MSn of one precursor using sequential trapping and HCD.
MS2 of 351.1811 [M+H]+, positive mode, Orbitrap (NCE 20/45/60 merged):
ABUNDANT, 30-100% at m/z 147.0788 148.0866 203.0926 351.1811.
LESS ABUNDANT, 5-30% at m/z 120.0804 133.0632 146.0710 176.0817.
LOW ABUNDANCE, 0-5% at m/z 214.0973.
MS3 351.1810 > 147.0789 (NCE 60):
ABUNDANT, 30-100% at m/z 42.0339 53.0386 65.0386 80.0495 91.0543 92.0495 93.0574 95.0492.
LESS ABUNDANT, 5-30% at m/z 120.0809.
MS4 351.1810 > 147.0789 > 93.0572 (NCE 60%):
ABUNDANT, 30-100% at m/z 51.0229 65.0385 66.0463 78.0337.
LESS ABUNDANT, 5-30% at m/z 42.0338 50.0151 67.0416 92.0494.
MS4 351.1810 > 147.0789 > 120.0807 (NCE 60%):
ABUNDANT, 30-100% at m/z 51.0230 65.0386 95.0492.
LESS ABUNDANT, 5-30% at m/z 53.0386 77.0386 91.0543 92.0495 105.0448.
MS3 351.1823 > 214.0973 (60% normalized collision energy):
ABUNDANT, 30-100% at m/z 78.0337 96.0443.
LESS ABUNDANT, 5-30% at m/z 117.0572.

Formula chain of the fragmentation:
C20H23N4O2+ -(C12H14NO2)-> C8H9N3+ -(C2H2N2)-> C6H7N+
C20H23N4O2+ -(C8H11NO)-> C12H12N3O+
Formula	C20H22N4O2
Smiles	Cc1[nH]nc2nc(C)cc(C(=O)N3CCC(CO)(c4ccccc4)C3)c12
